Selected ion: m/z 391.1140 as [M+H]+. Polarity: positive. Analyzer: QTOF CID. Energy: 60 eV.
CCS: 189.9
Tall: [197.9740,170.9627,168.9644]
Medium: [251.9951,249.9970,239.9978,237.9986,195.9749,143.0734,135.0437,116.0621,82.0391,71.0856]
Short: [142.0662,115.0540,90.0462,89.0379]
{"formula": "C18H23BrN4O", "smiles": "CCC(CC)C(=O)N1CCn2c(Cc3cccc(Br)c3)nnc2C1"}
